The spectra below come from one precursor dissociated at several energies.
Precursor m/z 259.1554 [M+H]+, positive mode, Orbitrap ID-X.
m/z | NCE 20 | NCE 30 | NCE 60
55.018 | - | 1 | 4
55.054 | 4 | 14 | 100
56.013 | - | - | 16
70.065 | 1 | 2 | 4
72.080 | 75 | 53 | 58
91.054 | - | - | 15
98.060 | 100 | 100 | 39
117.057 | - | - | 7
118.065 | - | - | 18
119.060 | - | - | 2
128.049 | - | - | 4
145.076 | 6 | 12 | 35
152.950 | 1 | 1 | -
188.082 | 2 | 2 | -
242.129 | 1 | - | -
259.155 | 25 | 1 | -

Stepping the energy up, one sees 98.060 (C5H8NO+) lose its lead to 55.054 (C4H7+).
{"fragments": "145.076 C9H9N2+; 98.060 C5H8NO+; 91.054 C7H7+; 72.080 C4H10N+; 56.013 C2H2NO+; 55.054 C4H7+", "formula": "C14H18N4O", "smiles": "O=C(NCCc1ccc2cn[nH]c2c1)N1CCCC1"}
